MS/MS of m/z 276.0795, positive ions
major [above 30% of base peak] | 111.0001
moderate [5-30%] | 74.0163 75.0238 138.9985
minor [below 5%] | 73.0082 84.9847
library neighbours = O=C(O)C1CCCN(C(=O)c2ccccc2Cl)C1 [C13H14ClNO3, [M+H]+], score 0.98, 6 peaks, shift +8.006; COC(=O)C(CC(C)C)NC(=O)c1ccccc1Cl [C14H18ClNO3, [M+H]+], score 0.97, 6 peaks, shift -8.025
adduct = [M+H]+
formula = C15H14ClNO2
precursor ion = C15H15ClNO2+
fragments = 111.0001 C6H4Cl+; 75.0238 C6H3+; 74.0163 C6H2+
groups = amide; benzene ring; aryl chloride
smiles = CCOc1ccccc1NC(=O)c1ccccc1Cl
instrument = Bruker timsTOF Pro 2
collision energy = 60 eV
